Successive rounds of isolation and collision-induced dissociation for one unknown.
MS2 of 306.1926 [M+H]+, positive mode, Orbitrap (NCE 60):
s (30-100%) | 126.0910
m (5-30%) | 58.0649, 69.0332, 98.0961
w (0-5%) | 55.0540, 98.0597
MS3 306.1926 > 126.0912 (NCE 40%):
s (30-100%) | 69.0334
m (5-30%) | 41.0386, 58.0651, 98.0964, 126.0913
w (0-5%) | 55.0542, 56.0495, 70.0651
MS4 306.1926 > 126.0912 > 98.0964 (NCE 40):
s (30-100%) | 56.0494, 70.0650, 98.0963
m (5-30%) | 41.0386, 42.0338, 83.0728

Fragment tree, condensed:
C15H24N5O2+ -(C8H12N4O)-> C7H12NO+ -(CO)-> C6H12N+
Q: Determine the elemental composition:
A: C15H23N5O2
Q: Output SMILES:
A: CCC(C(=O)N1CC(n2nc(C)nc2C)C1)N1CCCC1=O
